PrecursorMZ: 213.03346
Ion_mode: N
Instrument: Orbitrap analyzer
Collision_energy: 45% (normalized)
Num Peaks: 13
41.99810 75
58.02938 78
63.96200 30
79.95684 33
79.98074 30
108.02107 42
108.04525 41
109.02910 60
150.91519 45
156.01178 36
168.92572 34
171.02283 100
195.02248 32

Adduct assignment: [M-H]-. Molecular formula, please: C8H10N2O3S. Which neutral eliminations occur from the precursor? C2H2O (ketene) to 171.02283. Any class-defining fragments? 41.99810 = cyanate. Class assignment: Benzenoids > Benzene and substituted derivatives > Benzenesulfonamides. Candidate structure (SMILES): CC(=O)NS(=O)(=O)c1ccc(N)cc1. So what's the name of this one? sulfacetamide.
